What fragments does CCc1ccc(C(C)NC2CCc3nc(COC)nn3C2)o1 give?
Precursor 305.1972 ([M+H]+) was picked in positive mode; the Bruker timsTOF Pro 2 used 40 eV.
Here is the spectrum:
m/z: 77.0389; 108.0575; 121.0653; 123.0810; 134.0715; 136.0874; 138.0919; 202.1336
RA: 3; 7; 20; 100; 4; 16; 4; 3
annotation: C6H5+; C5H6N3+; C8H9O+; C8H11O+; C7H8N3+; C7H10N3+; C8H12NO+; -
